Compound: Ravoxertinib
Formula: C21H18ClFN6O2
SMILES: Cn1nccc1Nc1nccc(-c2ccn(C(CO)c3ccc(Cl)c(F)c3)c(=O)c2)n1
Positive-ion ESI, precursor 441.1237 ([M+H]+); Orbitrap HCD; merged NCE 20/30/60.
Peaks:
```text
(109.0445,0.14) C7H6F+
(120.0367,0.04) C8H5F+
(125.0150,0.19) C7H6Cl+
(137.0395,0.04) C8H6FO+
(153.0100,0.05) C8H6ClO+
(155.0056,0.15) C8H5ClF+
(173.0165,0.20) C8H7ClFO+
(189.0771,0.03) C9H9N4O+
(201.0771,0.08) C10H9N4O+
(225.0774,0.04)
(226.0854,0.07)
(242.1039,0.02)
(269.1149,1.00) C13H13N6O+
(441.1231,0.04) C21H19ClFN6O2+
```
